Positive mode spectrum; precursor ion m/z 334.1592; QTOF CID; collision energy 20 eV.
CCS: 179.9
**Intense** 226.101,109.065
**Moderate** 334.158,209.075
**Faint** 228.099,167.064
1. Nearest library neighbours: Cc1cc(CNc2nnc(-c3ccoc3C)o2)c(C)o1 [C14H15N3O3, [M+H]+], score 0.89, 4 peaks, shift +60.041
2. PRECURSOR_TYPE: [M+H]+
3. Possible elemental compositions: C17H23N3O2S (+2.5 ppm), C18H24NO3P (+7.6 ppm), C12H21F2N7S (-8.4 ppm), C13H27Cl2F2N3 (-9.3 ppm); 48 CHNOPSFCl formulas within 10 ppm
4. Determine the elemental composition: C17H23N3O2S
5. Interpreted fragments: 226.101 C10H16N3OS+, 209.075 C10H13N2OS+, 167.064 C8H11N2S+, 109.065 C7H9O+
6. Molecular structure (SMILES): CCc1ccc(CN2CCC(NC(C)=O)(c3nc(C)cs3)C2)o1
